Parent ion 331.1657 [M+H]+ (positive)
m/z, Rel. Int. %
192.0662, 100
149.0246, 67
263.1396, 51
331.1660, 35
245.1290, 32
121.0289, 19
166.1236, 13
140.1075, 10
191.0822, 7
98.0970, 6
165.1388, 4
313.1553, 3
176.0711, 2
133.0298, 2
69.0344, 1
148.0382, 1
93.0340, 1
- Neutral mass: 330.1580
- Formula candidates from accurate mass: C18H22N2O4 (+1.4 ppm), C10H26N4O6S (+3.4 ppm), C9H27N6O3PS (-5.7 ppm), C11H27N2O7P (+8.6 ppm); 47 CHNOPSFCl formulas within 10 ppm
- Assigned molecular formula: C18H22N2O4
- How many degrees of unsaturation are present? 9
- Which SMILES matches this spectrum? CC1(C)CN(C(=O)C2CC2)CCN1C(=O)c1cccc(C(=O)O)c1
- Which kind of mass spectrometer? Bruker timsTOF Pro 2
- Which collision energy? stepped 20/40/60 eV
- CCS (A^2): 186.1
